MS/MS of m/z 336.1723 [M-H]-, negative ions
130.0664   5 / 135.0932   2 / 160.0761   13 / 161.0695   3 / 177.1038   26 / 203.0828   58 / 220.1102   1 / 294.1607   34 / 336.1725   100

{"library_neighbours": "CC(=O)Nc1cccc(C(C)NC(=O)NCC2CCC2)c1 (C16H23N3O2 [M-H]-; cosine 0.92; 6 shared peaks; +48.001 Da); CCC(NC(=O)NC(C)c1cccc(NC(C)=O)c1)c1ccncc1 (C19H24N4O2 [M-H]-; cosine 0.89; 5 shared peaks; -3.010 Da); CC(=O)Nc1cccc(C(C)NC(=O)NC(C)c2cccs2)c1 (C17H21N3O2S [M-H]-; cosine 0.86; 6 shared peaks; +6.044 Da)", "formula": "C20H23N3O2", "precursor_ion": "C20H22N3O2-", "fragments": "294.1607 C18H20N3O-, 203.0828 C11H11N2O2-, 177.1038 C10H13N2O-", "smiles": "CC(=O)Nc1cccc(C(C)NC(=O)NC2CCc3ccccc32)c1", "name": "N-[3-(1-{[(2,3-dihydro-1H-inden-1-yl)carbamoyl]amino}ethyl)phenyl]acetamide", "instrument": "Bruker timsTOF Pro 2", "collision_energy": "20 eV", "ccs": "181.8"}
